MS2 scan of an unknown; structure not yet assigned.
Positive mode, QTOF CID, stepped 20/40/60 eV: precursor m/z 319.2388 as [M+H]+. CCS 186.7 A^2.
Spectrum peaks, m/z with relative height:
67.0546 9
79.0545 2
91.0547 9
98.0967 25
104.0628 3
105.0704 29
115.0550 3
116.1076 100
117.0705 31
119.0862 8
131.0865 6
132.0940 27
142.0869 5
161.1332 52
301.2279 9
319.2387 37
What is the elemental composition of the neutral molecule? C19H30N2O2
SMILES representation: CCC(C)(C)c1ccc(CNC(=O)N(C)CC2CC(O)C2)cc1
What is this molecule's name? 3-[(3-hydroxycyclobutyl)methyl]-3-methyl-1-{[4-(2-methylbutan-2-yl)phenyl]methyl}urea
